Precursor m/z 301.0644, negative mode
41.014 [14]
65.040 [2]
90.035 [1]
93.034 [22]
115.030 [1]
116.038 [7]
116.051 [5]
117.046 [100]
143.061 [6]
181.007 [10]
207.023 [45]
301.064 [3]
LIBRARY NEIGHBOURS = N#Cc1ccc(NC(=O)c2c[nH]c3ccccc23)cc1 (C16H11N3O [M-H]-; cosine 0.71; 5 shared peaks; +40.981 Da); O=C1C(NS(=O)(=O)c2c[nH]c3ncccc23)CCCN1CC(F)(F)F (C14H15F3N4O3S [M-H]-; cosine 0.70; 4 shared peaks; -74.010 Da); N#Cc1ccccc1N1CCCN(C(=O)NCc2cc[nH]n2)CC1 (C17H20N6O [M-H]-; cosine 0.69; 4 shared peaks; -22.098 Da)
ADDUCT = [M-H]-
CANDIDATE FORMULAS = C13H16F2N2S2 (-2.1 ppm), C15H14N2O3S (-2.8 ppm), C9H13F3N2O6 (-3.0 ppm), C15H17ClF2S (+3.0 ppm), C15H11F5O (-4.4 ppm); 28 CHNOPSFCl formulas within 5 ppm
FORMULA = C15H14N2O3S
PRECURSOR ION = C15H13N2O3S-
FRAGMENTS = 207.023 C9H7N2O2S-, 181.007 C7H5N2O2S-, 117.046 C7H5N2-, 116.038 C7H4N2-, 93.034 C6H5O-
SMILES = O=S(=O)(CCOc1ccccc1)c1nc2ccccc2[nH]1
INSTRUMENT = Orbitrap ID-X, MSn scans merged into one pseudo-MS2
COLLISION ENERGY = stepped or merged NCE 15/20/40/60
